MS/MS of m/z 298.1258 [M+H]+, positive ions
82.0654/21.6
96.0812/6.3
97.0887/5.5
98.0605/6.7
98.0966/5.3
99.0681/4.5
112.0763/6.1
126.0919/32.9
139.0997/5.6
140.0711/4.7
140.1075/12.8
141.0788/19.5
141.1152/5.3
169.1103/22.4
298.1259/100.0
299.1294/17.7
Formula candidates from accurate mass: C15H17F2NO3 (+2.9 ppm), C12H22Cl2FN3 (+3.5 ppm), C9H20ClN5O4 (-6.3 ppm); 28 CHNOPSFCl formulas within 10 ppm. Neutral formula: C15H17F2NO3. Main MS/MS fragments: 169.1103 C9H15NO2+; 141.0788 C7H11NO2+; 140.1075 C8H14NO+; 126.0919 C7H12NO+; 82.0654 C5H8N+. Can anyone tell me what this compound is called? 2-(2,4-difluorophenoxy)-1-{2-oxa-7-azaspiro[4.4]nonan-7-yl}ethan-1-one. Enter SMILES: O(CC(=O)N1CCC2(CCOC2)C1)c1ccc(F)cc1F. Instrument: Bruker timsTOF Pro 2. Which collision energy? stepped 20/40/60 eV. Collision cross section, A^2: 167.6.
